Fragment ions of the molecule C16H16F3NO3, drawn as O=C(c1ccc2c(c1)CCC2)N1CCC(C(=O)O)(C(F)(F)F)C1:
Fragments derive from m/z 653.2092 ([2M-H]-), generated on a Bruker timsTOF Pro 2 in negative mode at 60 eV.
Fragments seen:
Peak m/z:
98.0412, 160.0768, 163.0567, 196.1126, 242.0986, 262.1049, 282.1108
Int.:
4, 7, 4, 4, 18, 100, 6
label:
-, C10H10NO-, -, C14H14N-, C15H13FNO-, C15H14F2NO-, C15H15F3NO-
CCS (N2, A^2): 236.6
